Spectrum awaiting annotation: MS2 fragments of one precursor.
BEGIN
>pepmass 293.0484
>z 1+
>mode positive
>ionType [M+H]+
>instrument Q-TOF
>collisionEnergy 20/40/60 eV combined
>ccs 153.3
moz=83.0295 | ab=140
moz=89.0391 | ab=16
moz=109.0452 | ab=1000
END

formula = C10H8F4N4S
groups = thioether, benzene ring, trifluoromethyl, aryl fluoride
smiles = Fc1cccc(CSc2nnnn2CC(F)(F)F)c1
